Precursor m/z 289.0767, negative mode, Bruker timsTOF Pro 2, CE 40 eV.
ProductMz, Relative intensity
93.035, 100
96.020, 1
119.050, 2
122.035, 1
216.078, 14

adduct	[M-H]-
formula	C13H14N4O2S
groups	urea, benzene ring
smiles	Cc1nnc(NC(=O)N2CC(Oc3ccccc3)C2)s1
